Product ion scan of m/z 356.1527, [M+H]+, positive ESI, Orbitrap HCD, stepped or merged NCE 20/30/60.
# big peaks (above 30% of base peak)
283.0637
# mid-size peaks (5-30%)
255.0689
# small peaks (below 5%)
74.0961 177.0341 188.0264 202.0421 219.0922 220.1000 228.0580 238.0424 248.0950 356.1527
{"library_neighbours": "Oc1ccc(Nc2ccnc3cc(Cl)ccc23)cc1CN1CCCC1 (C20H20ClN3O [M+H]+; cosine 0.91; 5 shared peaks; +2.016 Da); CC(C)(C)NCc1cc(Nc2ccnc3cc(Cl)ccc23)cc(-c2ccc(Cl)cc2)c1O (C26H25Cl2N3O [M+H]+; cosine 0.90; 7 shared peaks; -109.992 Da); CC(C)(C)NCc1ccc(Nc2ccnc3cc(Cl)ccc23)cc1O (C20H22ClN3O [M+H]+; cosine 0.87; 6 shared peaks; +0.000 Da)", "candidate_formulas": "C12H24Cl2FN7 (0.0 ppm), C15H19F2N5O3 (-0.5 ppm), C20H22ClN3O (+0.8 ppm), C12H23ClF5N3O (+1.2 ppm), C10H22FN7O4S (+4.6 ppm); 29 CHNOPSFCl formulas within 5 ppm", "formula": "C20H22ClN3O", "class": "Quinolines and derivatives / Aminoquinolines and derivatives", "smiles": "CCN(CC)Cc1cc(Nc2ccnc3cc(Cl)ccc23)ccc1O", "name": "amodiaquine"}
